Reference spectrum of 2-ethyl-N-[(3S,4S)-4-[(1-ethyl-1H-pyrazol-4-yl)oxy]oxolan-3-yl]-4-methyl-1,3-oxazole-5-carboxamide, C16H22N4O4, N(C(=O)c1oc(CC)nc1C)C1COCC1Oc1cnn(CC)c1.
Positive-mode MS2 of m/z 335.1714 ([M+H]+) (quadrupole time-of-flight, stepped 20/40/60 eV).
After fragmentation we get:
335.172 (rel. int. 1.00), 110.061 (rel. int. 0.62), 138.056 (rel. int. 0.53), 181.098 (rel. int. 0.50), 82.066 (rel. int. 0.29), 317.162 (rel. int. 0.13), 207.114 (rel. int. 0.12), 155.082 (rel. int. 0.11)
CCS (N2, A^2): 180.6
